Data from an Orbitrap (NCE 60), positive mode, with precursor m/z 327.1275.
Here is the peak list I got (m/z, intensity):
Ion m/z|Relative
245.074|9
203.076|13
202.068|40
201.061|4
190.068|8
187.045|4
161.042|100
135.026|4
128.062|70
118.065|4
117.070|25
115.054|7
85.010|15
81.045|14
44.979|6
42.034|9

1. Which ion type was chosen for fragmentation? [M+H]+
2. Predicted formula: C17H18N4OS
3. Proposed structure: Cc1ccccc1-c1nc(C)c(CNC(=O)Cn2cccn2)s1
